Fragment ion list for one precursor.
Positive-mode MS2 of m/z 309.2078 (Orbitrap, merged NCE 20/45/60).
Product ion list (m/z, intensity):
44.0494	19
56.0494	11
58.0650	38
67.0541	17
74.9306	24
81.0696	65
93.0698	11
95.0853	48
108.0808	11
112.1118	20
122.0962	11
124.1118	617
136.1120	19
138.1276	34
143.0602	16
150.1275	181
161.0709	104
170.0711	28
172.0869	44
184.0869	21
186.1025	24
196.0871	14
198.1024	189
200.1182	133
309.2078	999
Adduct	[M+H]+
Formula	C19H24N4
Name	2-(3-{octahydrocyclopenta[c]pyrrol-2-yl}azetidin-1-yl)-5H,6H,7H-cyclopenta[b]pyridine-3-carbonitrile
Smiles	N#Cc1cc2c(nc1N1CC(N3CC4CCCC4C3)C1)CCC2
